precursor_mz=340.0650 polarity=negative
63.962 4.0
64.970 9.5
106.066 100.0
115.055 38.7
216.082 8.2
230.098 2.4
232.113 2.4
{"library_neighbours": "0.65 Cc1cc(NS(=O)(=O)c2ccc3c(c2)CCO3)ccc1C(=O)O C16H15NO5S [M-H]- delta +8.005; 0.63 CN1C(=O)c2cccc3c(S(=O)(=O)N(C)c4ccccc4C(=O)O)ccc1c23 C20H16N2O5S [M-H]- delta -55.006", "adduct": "[M-H]-", "candidate_formulas": "C18H15NO4S (+0.3 ppm), C10H17ClFN5O3S (-0.6 ppm), C16H17F2NOS2 (+0.9 ppm); 48 CHNOPSFCl formulas within 5 ppm", "formula": "C18H15NO4S", "precursor_ion": "C18H14NO4S-", "smiles": "CN(c1ccccc1C(=O)O)S(=O)(=O)c1cccc2ccccc12", "instrument": "Orbitrap ID-X", "collision_energy": "NCE 60"}
